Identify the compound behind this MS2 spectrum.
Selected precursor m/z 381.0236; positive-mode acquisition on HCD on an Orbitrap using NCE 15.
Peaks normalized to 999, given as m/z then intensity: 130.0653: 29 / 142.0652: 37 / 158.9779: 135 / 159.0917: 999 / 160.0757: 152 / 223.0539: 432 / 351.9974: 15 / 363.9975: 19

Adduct [M+H]+ -> M = 381.0236 - 1.0073 = 380.0163 Da
formula_candidates=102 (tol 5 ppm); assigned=C15H13ClN4O2S2; error=-1.4 ppm; rdbe=11
MS2 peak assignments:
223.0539 C10H11N2O2S+, loss of C5H3ClN2S
159.0917 C10H11N2+, loss of C5H3ClN2O2S2
158.9779 C5H4ClN2S+, loss of C10H10N2O2S
142.0652 C10H8N+, loss of C5H6ClN3O2S2
Verdict: NCCc1cn(S(=O)(=O)c2c(Cl)nc3sccn23)c2ccccc12 (formula C15H13ClN4O2S2).
